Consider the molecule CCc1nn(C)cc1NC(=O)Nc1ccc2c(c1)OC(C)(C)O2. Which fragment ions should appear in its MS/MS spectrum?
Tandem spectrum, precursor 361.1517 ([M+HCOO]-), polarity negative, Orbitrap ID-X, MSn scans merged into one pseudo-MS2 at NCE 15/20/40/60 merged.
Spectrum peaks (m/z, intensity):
strong (>30%): 44.9978 78.0348 106.0298 123.0325 164.0716 315.1460
medium (5-30%): 122.0248 149.0481
